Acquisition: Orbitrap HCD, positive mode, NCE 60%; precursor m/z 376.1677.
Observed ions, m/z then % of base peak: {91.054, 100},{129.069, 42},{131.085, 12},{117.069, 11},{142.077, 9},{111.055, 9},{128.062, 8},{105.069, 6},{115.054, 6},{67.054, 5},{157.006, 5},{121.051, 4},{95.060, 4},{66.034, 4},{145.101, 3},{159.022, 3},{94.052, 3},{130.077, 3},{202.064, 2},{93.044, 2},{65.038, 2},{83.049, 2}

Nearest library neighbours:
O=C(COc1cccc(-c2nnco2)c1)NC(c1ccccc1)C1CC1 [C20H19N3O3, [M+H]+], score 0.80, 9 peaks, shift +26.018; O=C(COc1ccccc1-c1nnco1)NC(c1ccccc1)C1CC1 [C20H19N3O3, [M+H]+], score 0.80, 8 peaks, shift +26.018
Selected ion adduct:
[M+H]+
What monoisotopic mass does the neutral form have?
375.1617
Molecular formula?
C19H25N3O3S
Write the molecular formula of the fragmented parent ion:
C19H26N3O3S+
Annotate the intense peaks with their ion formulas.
142.077 C11H10+; 131.085 C10H11+; 129.069 C10H9+; 128.062 C10H8+; 117.069 C9H9+; 115.054 C9H7+; 105.069 C8H9+; 91.054 C7H7+
Which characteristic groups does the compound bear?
sulfonamide; benzene ring; pyridine
Enter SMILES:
CN(C)S(=O)(=O)c1ccc(NCC2(c3ccccc3)CCOCC2)nc1
